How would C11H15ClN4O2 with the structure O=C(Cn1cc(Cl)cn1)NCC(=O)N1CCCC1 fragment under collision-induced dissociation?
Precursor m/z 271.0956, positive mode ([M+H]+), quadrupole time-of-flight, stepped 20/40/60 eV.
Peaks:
72.0813	419
84.0812	82
87.9953	79
115.0061	999
169.0975	168
172.0276	620
200.0225	155
271.0960	104
